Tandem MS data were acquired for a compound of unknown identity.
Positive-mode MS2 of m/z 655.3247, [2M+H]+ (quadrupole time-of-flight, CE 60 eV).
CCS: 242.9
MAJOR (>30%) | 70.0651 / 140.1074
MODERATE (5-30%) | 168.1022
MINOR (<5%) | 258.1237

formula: C18H21N3O3
smiles: CC(C)C(=O)N1CCCC1C(=O)Nc1cccc(-c2ncco2)c1
name: 1-(2-methylpropanoyl)-N-[3-(1,3-oxazol-2-yl)phenyl]pyrrolidine-2-carboxamide
